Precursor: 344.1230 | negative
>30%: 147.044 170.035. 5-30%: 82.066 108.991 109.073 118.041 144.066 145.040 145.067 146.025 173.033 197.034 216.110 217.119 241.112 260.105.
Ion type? [M-H]-. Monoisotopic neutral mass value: 345.1300. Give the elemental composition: C15H18F3N3O3. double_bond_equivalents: 7. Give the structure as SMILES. O=C(CC(F)(F)F)NCC1CCCN(c2cccc(C(=O)O)n2)C1. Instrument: Bruker timsTOF Pro 2. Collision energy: 60 eV. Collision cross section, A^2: 185.5.
